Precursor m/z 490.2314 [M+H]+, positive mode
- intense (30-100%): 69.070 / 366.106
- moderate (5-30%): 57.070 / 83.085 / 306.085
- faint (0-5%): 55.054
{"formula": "C26H30F3N3O3", "diagnostic_ions": "57.070 = butyl cation", "smiles": "CC1CC(n2c(Nc3ccc(OC(F)(F)F)cc3)nc3cc(CCC(=O)O)ccc32)CC(C)(C)C1", "instrument": "Orbitrap ID-X", "collision_energy": "NCE 45%"}
